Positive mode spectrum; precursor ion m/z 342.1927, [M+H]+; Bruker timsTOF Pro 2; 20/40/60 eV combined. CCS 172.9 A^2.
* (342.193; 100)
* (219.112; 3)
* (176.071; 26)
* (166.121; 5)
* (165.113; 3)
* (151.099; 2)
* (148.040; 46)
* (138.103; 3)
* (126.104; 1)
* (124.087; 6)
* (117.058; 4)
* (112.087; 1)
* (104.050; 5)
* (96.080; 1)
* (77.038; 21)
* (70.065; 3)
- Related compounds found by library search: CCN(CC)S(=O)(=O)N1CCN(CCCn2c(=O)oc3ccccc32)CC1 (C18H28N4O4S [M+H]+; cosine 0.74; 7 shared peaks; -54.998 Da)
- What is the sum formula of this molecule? C18H23N5O2
- Note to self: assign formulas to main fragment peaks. 176.071 C10H10NO2+, 148.040 C8H6NO2+, 77.038 C6H5+
- how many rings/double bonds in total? 10
- Molecular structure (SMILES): N1(CCCn2c(=O)oc3ccccc32)CCn2c(nnc2C(C)C)C1
